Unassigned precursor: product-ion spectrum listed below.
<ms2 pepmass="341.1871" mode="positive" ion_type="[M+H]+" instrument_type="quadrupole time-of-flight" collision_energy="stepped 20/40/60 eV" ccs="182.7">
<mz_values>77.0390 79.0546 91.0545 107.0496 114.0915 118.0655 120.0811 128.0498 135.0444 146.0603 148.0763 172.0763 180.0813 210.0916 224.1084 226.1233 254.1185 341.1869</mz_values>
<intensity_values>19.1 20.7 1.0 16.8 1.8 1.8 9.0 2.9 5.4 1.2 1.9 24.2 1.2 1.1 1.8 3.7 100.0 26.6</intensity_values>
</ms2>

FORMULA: C20H24N2O3
GROUPS: amide; tertiary amine; benzene ring; morpholine; furan
SMILES: C(CN1CCOCC1)N(C(=O)C1CC1c1ccco1)c1ccccc1
NAME: 2-(furan-2-yl)-N-[2-(morpholin-4-yl)ethyl]-N-phenylcyclopropane-1-carboxamide
